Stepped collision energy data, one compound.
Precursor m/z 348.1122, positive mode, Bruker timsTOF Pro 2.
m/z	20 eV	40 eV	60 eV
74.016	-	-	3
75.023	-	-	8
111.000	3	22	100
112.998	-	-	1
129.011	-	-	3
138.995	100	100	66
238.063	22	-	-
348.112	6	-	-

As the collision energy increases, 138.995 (C7H4ClO+) gives way to 111.000 (C6H4Cl+) as the dominant ion.
- In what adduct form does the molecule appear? [M+H]+
- Exercise: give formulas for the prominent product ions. 238.063 C12H13ClNO2+, 138.995 C7H4ClO+, 111.000 C6H4Cl+
- Give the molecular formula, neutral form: C17H18ClN3O3
- Proposed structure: CC1OCCN(C(=O)c2ccc(Cl)cc2)C1c1nc(C2CC2)no1
